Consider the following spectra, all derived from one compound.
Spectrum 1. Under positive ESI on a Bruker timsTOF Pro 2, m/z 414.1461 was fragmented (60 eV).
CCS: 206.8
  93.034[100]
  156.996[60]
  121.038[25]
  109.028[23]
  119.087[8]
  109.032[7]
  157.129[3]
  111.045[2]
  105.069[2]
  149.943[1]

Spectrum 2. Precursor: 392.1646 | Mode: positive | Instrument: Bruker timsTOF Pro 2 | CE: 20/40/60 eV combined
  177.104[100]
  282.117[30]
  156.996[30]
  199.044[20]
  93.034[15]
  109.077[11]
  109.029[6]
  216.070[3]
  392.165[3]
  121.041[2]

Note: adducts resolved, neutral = 391.1569 from 414.1461 as [M+Na]+, 391.1573 from 392.1646 as [M+H]+.
- Elemental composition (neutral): C19H25N3O4S
- Can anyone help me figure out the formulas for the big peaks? from the [M+Na]+ precursor, 156.996 C6H5O3S+; 121.038 C4H6N2NaO+; 119.087 C9H11+; 93.034 C6H5O+
- Canonical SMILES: CC(C)Oc1ccc(S(=O)(=O)NC2(c3noc(C4CC4)n3)CCCC2)cc1
